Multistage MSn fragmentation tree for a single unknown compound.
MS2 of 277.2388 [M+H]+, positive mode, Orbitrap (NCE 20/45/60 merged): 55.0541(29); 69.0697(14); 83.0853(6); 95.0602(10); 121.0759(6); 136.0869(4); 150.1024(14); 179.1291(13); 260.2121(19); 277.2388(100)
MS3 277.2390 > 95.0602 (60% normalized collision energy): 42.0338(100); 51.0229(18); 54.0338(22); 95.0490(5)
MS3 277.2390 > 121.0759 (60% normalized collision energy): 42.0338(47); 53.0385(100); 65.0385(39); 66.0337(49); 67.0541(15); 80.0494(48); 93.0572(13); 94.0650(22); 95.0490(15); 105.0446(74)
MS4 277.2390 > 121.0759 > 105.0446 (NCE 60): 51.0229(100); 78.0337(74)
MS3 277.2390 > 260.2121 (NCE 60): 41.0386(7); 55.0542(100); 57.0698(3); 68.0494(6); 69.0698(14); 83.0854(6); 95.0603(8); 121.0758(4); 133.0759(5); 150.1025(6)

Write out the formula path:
C16H29N4+ -(C11H22N2)-> C5H7N2+
C16H29N4+ -(C9H20N2)-> C7H9N2+ -(CH4)-> C6H5N2+
C16H29N4+ -(H3N)-> C16H26N3+
Which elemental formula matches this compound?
C16H28N4
2D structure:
Cn1cc(C2CN(CCC(C)(C)C3CC3)CC2N)cn1
